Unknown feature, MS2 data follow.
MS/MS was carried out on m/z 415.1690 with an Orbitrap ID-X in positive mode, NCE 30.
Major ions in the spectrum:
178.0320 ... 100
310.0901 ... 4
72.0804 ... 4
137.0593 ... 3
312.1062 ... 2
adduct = [M+H]+
formula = C22H26N2O4S
name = diltiazem
smiles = c1cc(OC)ccc1C1Sc2ccccc2N(CCN(C)C)C(=O)C1OC(C)=O
